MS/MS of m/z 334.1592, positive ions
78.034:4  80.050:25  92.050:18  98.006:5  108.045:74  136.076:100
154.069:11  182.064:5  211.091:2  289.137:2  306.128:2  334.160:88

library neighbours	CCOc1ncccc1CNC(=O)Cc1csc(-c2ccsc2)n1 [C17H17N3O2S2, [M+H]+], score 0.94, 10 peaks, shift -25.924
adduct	[M+H]+
neutral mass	333.1511
formula	C17H23N3O2S
fragments	136.076 C8H10NO+, 108.045 C6H6NO+, 80.050 C5H6N+
smiles	C(C)Oc1ncccc1CNC(=O)Cc1csc(C(C)(C)C)n1
instrument	Bruker timsTOF Pro 2
collision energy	20/40/60 eV combined
ccs	186.1
